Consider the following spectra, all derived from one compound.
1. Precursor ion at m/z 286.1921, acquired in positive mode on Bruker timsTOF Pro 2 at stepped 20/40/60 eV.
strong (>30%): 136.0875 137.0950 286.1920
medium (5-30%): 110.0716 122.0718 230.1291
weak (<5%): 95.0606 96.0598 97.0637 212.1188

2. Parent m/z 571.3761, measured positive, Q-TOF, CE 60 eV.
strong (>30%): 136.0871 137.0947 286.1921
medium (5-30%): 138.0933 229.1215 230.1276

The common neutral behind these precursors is 285.1848 from 286.1921 as [M+H]+; 285.1844 from 571.3761 as [2M+H]+.
{"formula": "C17H23N3O", "fragments": "from the [2M+H]+ precursor, 286.1921 C17H24N3O+, 230.1276 C13H16N3O+, 137.0947 C9H13O+, 136.0871 C7H10N3+", "smiles": "CC(C)(C)c1ccc(OCc2nnc3n2CCCC3)cc1"}
